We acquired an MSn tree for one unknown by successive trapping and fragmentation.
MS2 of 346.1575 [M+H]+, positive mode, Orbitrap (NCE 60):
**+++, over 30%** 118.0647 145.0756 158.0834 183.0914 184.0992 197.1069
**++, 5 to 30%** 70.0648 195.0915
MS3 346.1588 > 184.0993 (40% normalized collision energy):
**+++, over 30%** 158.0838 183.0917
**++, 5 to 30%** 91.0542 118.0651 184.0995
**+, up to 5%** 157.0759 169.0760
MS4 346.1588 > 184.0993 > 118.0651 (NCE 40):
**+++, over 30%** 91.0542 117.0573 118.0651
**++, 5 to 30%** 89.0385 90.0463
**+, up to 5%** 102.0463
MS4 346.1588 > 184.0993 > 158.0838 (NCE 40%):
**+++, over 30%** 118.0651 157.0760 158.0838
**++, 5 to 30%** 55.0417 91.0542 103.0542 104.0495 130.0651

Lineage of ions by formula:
C18H24N3O2S+ -(C6H12NO2S)-> C12H12N2+ -(C2H2)-> C10H10N2+
{"formula": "C18H23N3O2S", "smiles": "O=S(=O)(CCC1CC1)N1CCCC1c1ncc(-c2ccccc2)[nH]1"}
